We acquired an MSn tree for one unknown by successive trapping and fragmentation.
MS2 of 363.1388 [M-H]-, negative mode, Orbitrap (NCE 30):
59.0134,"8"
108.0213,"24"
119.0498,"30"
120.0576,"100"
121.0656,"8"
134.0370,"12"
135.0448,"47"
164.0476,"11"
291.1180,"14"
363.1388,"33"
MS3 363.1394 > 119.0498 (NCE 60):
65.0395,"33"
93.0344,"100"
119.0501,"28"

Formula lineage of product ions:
C23H20FO3- -(C15H13FO2)-> C8H7O-
formula: C23H21FO3
smiles: Cc1ccc(-c2ccc(F)cc2COc2ccc(CCC(=O)O)cc2)cc1
